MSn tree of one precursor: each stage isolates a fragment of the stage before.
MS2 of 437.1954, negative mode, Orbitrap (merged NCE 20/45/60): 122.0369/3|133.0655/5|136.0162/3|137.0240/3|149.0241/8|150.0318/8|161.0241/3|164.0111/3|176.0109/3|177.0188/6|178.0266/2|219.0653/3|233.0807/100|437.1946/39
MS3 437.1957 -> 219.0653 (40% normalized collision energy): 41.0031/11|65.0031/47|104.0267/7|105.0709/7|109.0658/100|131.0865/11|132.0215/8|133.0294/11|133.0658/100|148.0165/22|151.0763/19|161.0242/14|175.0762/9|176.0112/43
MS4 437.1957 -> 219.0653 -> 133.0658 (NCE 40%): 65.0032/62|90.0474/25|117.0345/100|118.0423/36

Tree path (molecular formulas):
C26H29O6- -(C14H18O2)-> C12H11O4- -(C3H2O3)-> C9H9O-
What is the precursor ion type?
[M-H]-
Which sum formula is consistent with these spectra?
C26H30O6
Chemical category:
O-methylated isoflavonoids
Which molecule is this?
Tomentosanol A
Identify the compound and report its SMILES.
C=CC(C)(C)c1cc(C2COc3cc(O)c(CC=C(C)C)c(O)c3C2=O)c(OC)cc1O
